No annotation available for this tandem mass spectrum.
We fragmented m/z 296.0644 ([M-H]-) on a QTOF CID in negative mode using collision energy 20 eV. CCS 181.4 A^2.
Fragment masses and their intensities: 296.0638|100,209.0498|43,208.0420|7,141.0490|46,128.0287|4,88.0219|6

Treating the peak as [M-H]- leaves a neutral of 296.0644 + 1.0073 = 297.0717 Da.
Mass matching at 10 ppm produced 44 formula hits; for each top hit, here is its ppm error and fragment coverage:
C11H15N5OS2 -0.4 ppm, 100%
C12H21Cl2NOS -1.4 ppm, 100%
C8H13F2N5O3S +3.2 ppm, 100%
C16H12FN3S -6.5 ppm, 100%
C11H15N5OS2 and C16H12FN3S tie on the fragments. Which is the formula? C11H15N5OS2 (-0.4 ppm, RDBE 7).
Product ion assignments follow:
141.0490 C6H9N2S-, loss of C5H5N3OS
128.0287 C4H6N3S-, loss of C7H8N2OS
Fragment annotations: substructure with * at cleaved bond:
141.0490 *N(C)Cc1scnc1C
128.0287 *Nc1nnc(CC)s1
Our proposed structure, CCc1nnc(NC(=O)N(C)Cc2scnc2C)s1, matches the formula C11H15N5OS2.
